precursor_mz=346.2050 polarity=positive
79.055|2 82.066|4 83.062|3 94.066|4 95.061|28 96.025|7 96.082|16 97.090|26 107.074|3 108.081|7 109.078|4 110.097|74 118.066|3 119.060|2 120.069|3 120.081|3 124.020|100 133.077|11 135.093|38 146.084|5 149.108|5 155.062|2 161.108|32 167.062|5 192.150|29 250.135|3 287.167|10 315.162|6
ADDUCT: [M+H]+
NEUTRAL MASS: 345.1965
FORMULA: C18H24FN5O
FRAGMENTS: 287.167 C16H20FN4+, 124.020 C6H3FNO+, 110.097 C7H12N+, 97.090 C6H11N+, 96.082 C6H10N+
SMILES: n1ccc(C(=O)N(C)CC2CCCN(C)C2c2ccnn2C)c(F)c1
INSTRUMENT: Bruker timsTOF Pro 2
COLLISION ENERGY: 40 eV
CCS: 182.7
